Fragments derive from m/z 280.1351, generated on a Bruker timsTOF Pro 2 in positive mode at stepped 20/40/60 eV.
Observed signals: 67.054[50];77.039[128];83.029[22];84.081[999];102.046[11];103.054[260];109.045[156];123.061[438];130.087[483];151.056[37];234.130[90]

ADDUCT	[M+H]+
FORMULA	C15H18FNO3
SMILES	O=C(O)C1(NC(=O)CCc2ccccc2F)CCCC1
